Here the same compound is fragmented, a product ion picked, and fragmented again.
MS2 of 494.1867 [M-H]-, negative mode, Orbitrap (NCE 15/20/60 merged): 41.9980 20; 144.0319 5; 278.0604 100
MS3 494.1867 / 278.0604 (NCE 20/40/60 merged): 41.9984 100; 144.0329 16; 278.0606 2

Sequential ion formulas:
C25H28N5O4S-, minus C13H16N2O gives C12H12N3O3S-
Formula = C25H29N5O4S
Smiles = C1CCN(S(=O)(=O)c2ccc(-c3nnc(C(=O)NCCCN4CCCc5ccccc54)o3)cc2)C1
